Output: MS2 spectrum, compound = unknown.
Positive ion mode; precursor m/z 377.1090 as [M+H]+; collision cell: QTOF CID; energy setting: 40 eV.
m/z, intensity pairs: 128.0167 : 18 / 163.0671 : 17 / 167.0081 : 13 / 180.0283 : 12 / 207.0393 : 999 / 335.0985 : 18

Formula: C17H17FN4O3S
Groups: amide; benzene ring; thiazole; aryl fluoride
Smiles: CC(=O)N(c1ccc(F)cc1)c1nc(Cn2c(C(C)C)noc2=O)cs1
